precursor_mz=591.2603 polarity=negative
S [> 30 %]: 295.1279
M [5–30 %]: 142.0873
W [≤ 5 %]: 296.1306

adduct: [2M-H]-
neutral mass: 296.1348
formula: C12H19F3N2O3
fragments: 295.1279 C12H18F3N2O3-; 142.0873 C7H12NO2-
smiles: C1(C)CN(C(=O)NC(CC)C(F)(F)F)CCC1C(=O)O
instrument: Bruker timsTOF Pro 2
collision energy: 20 eV
ccs: 235.2
